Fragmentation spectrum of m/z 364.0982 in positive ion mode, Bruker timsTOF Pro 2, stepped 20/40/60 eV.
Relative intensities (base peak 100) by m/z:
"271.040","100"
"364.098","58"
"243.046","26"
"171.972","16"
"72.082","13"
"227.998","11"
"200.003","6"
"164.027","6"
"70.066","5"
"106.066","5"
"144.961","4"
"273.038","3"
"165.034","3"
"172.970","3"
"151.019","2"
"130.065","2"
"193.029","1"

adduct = [M+H]+
neutral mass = 363.0905
precursor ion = C18H20Cl2N3O+
fragments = 271.040 C12H13Cl2N2O+, 243.046 C11H13Cl2N2+, 171.972 C7H4Cl2N+
diagnostic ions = 70.066 = pyrrolinium (proline/pyrrolidine immonium)
formula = C18H19Cl2N3O
rdbe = 10
groups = lactam, tertiary amine, benzene ring, pyridine, aryl chloride
smiles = CN(CCc1ccccn1)C1CCN(c2ccc(Cl)c(Cl)c2)C1=O
